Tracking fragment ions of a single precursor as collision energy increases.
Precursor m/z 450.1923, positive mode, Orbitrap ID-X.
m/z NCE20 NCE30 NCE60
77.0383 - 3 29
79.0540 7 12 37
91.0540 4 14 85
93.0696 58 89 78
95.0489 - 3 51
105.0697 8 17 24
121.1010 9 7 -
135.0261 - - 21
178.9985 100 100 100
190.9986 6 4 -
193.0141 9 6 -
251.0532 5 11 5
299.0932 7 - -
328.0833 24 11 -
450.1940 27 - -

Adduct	[M+H]+
Fragments	328.0833 C18H18NOS2+; 178.9985 C9H7S2+; 105.0697 C8H9+; 95.0489 C6H7O+; 93.0696 C7H9+; 91.0540 C7H7+; 79.0540 C6H7+; 77.0383 C6H5+
Formula	C27H31NOS2
Smiles	CCN(CC=CC#CC(C)(C)C)Cc1cccc(OCc2cc(-c3ccsc3)cs2)c1
